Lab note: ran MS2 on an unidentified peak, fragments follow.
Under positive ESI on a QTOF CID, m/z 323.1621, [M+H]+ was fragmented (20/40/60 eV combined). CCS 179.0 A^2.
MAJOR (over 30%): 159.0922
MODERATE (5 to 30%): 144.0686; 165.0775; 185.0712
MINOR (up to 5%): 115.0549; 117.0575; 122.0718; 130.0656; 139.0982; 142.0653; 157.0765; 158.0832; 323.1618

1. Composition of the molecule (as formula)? C17H18N6O
2. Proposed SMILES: c1(C)cc(NC(=O)NC2CCc3ncnn3C2)c2ncccc2c1
